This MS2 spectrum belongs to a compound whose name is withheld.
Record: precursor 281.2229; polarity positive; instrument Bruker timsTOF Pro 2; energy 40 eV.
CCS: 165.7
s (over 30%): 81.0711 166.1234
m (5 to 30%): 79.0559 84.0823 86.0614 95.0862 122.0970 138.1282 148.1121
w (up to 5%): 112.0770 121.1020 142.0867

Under [M+H]+, neutral M equals 281.2229 - 1.0073 = 280.2156 Da.
Only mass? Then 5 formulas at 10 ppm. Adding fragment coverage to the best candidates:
C9H28N8S -0.5 ppm, 0%
C16H28N2O2 +1.9 ppm, 70%
C13H29FN2O3 -2.1 ppm, 3%
C9H25FN8O +7.5 ppm, 50%
C16H28N2O2 explains the most fragment signal, so it is taken as the formula (+1.9 ppm, 4 rings plus double bonds).
Top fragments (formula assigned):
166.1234 C10H16NO+, loss of C6H13NO
148.1121 C10H14N+, loss of C6H15NO2
138.1282 C9H16N+, loss of C7H13NO2
122.0970 C8H12N+, loss of C8H17NO2
95.0862 C7H11+, loss of C9H18N2O2
86.0614 C4H8NO+, loss of C12H21NO
84.0823 C5H10N+, loss of C11H19NO2; tetrahydropyridinium (piperidine type)
81.0711 C6H9+, loss of C10H20N2O2
79.0559 C6H7+, loss of C10H22N2O2
What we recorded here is 1-(4-methoxypiperidine-1-carbonyl)-1-azaspiro[4.5]decane, with formula C16H28N2O2 and SMILES COC1CCN(C(=O)N2CCCC23CCCCC3)CC1.
